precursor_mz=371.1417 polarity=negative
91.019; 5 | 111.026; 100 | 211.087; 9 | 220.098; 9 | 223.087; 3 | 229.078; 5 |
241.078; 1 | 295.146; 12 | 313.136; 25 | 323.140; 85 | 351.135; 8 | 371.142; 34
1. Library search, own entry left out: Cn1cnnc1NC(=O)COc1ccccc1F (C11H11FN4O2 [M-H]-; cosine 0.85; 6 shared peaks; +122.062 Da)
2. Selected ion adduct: [M-H]-
3. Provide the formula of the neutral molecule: C20H21FN2O4
4. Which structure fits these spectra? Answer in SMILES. O=C(COc1ccccc1F)Nc1cccc(C(=O)N2CCC(O)CC2)c1
5. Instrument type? Bruker timsTOF Pro 2
6. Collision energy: stepped 20/40/60 eV
7. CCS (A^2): 189.7
